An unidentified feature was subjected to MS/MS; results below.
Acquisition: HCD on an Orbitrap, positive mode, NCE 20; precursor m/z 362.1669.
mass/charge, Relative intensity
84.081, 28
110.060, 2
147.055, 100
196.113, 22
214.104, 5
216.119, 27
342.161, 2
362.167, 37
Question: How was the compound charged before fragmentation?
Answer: [M+H]+
Question: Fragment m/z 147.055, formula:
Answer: C8H7N2O+
Question: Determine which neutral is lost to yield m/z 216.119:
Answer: C8H6N2O
Question: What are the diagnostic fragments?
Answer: 84.081 = tetrahydropyridinium (piperidine type)
Question: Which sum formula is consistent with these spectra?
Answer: C19H21F2N3O2
Question: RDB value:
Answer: 10
Question: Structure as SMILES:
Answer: C(=O)(CC1CC(F)(F)C1)N1CCC(n2cnc3ccccc3c2=O)CC1
